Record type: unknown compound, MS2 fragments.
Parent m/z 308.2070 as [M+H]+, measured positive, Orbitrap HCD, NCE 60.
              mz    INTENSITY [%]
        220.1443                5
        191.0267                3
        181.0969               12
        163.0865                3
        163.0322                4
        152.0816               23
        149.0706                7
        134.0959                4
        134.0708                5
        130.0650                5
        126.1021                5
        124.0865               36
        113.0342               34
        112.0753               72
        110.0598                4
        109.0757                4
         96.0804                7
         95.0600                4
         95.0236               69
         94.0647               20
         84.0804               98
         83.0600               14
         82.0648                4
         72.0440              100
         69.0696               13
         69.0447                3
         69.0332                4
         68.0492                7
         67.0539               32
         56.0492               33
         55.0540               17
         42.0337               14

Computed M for [M+H]+: 308.2070 - 1.0073 = 307.1997
At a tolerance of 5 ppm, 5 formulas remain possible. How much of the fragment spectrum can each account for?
C14H29NO6 +0.8 ppm, 41%
C10H26ClN9 -0.8 ppm, 43%
C15H25N5O2 -3.6 ppm, 99%
C13H24F3N5 +4.4 ppm, 47%
m/z 72.0440: C3H6NO+ (C15H25N5O2); unassigned (C13H24F3N5).
Taking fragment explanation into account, C15H25N5O2 ranks highest (-3.6 ppm; RDBE 6).
Which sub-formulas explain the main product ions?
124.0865 C6H10N3+, loss of C9H16N2O2
112.0753 C6H10NO+, loss of C9H16N4O
84.0804 C5H10N+, loss of C10H16N4O2; tetrahydropyridinium (piperidine type)
72.0440 C3H6NO+, loss of C12H20N4O
56.0492 C3H6N+, loss of C12H20N4O2
Suggested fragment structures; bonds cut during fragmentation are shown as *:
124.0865 *Nc1cn(C)nc1CC
84.0804 *C1CCN(*)CC1
72.0440 *C(=O)N(C)C
Compound: CCc1nn(C)cc1NC(=O)C1CCN(C(=O)N(C)C)CC1; Formula: C15H25N5O2
